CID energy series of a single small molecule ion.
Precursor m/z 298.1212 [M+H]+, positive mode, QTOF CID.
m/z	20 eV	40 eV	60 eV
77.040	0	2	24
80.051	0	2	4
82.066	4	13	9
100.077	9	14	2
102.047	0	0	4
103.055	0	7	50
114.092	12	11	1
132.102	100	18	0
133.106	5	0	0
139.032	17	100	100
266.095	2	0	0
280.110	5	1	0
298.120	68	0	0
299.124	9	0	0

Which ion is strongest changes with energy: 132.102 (C6H14NO2+) at the low end, 139.032 (C8H8Cl+) at the high end.
Formula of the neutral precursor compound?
C15H20ClNO3
Report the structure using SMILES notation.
COC1CC(CO)N(C(=O)Cc2cccc(C)c2Cl)C1
